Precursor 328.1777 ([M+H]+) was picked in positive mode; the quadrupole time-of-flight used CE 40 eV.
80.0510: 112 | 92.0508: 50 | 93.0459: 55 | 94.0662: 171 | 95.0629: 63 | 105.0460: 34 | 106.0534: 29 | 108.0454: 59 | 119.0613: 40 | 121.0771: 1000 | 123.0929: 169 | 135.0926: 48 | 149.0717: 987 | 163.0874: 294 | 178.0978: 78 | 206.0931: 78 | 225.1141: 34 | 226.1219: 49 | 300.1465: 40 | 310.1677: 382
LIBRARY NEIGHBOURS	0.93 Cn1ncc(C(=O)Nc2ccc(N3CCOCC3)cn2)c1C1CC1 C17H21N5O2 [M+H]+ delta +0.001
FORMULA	C17H21N5O2
FRAGMENTS	310.1677 C17H20N5O+; 206.0931 C10H12N3O2+; 178.0978 C9H12N3O+; 163.0874 C9H11N2O+; 149.0717 C8H9N2O+; 123.0929 C7H11N2+; 121.0771 C7H9N2+; 80.0510 C5H6N+
NEUTRAL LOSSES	H2O (water) to 310.1677
SMILES	C1CN(c2ccc(NC(=O)c3cn(C)nc3C3CC3)nc2)CCO1
